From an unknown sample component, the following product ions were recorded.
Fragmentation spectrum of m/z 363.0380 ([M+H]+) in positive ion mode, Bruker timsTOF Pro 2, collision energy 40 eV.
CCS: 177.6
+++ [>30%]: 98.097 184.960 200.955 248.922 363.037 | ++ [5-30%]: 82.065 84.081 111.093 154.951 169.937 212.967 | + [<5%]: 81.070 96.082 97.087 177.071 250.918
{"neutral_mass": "362.0300", "precursor_ion": "C13H20BrN2O3S+", "fragments": "248.922 C7H6BrO3S+, 184.960 C7H6BrO+, 98.097 C6H12N+", "diagnostic_ions": "84.081 = tetrahydropyridinium (piperidine type)", "formula": "C13H19BrN2O3S", "rdbe": "5", "groups": "methoxy, secondary amine, sulfonamide, benzene ring, piperidine, aryl bromide", "smiles": "COc1ccc(S(=O)(=O)NCC2CCCNC2)cc1Br"}
